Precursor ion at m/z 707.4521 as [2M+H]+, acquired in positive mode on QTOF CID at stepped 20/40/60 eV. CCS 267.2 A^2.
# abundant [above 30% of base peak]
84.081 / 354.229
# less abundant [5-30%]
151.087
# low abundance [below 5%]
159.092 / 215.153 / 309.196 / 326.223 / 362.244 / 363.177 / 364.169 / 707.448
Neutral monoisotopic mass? 353.2216
What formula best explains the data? C20H27N5O
Assign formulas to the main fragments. 354.229 C20H28N5O+, 84.081 C5H10N+
SMILES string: CC(C)(C)C1CN(C(=O)c2cn(C3CCCNC3)nn2)c2ccccc21
